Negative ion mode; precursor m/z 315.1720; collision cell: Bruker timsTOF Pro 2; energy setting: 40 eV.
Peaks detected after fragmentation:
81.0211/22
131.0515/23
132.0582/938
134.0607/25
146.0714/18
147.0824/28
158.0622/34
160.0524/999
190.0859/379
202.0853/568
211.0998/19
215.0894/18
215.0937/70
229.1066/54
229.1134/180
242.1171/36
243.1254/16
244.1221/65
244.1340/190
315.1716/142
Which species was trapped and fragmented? [M-H]-. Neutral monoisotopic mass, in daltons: 316.1787. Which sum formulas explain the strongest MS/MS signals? 190.0859 C11H12NO2-; 160.0524 C10H8O2-; 132.0582 C9H8O-. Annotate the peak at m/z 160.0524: C10H8O2-. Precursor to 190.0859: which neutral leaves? C7H11NO. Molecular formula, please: C18H24N2O3. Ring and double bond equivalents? 8. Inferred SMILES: COc1ccc(C(=O)NC2CCC(=O)NC2(C)C)cc1C1CC1.
